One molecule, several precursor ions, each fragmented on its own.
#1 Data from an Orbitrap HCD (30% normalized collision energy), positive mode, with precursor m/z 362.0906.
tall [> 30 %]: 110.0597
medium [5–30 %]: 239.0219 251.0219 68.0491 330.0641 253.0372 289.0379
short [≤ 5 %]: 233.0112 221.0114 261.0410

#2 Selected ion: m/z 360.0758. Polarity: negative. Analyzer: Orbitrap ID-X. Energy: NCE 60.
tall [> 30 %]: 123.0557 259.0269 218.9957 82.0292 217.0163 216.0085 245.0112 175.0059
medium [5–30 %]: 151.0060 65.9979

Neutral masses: 361.0833 from 362.0906 as [M+H]+, 361.0831 from 360.0758 as [M-H]-.
FORMULA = C17H16ClN3O4
FRAGMENTS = from the [M+H]+ precursor, 330.0641 C16H13ClN3O3+, 251.0219 C11H8ClN2O3+, 239.0219 C10H8ClN2O3+, 110.0597 C6H8NO+, 68.0491 C4H6N+
SMILES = COC(=O)c1c(NCc2c(C)noc2C)c2cccc(Cl)c2[nH]c1=O
